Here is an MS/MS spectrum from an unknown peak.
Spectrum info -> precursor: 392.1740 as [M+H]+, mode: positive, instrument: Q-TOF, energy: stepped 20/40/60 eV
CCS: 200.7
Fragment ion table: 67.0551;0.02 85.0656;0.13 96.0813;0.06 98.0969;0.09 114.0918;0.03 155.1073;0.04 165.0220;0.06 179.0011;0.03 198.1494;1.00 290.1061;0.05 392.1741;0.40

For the [M+H]+ case the neutral comes to 392.1740 - 1.0073 = 391.1667 Da.
101 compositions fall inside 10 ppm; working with C20H26ClN3O3 (+1.2 ppm; RDBE 9).
Taking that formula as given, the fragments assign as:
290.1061 C15H17ClN3O+, loss of C5H10O2
198.1494 C11H20NO2+, loss of C9H7ClN2O
165.0220 C8H6ClN2+, loss of C12H21NO3
155.1073 C9H15O2+, loss of C11H12ClN3O
114.0918 C6H12NO+, loss of C14H15ClN2O2
98.0969 C6H12N+, loss of C14H15ClN2O3
96.0813 C6H10N+, loss of C14H17ClN2O3
85.0656 C5H9O+, loss of C15H18ClN3O2
Substructure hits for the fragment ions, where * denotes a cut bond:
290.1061 *C1CCN(CCc2nc(-c3ccc(Cl)cc3)no2)CC1
198.1494 *CN1CCC(OCC2CCCO2)CC1
98.0969 *CN1CCC(*)CC1
96.0813 *CN1CCC(*)CC1
Formula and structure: C20H26ClN3O3; Clc1ccc(-c2noc(CCN3CCC(OCC4CCCO4)CC3)n2)cc1
